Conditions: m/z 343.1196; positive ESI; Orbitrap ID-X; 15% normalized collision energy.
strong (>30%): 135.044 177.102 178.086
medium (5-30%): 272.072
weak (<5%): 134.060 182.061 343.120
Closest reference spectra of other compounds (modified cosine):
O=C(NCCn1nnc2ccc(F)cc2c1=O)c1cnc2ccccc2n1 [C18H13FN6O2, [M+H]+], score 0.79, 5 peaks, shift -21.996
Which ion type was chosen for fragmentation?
[M+H]+
Possible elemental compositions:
C17H15FN4O3 (-1.4 ppm), C16H19FO7 (+2.5 ppm), C11H20ClFN4O5 (+5.0 ppm); 41 CHNOPSFCl formulas within 5 ppm
What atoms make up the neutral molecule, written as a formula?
C17H15FN4O3
Q: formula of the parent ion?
C17H16FN4O3+
Fragmentation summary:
178.086 C10H12NO2+, 135.044 C8H7O2+
functional_groups:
amide, methoxy, benzene ring, aryl fluoride
Proposed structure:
COc1ccccc1C(=O)NCCn1nnc2ccc(F)cc2c1=O
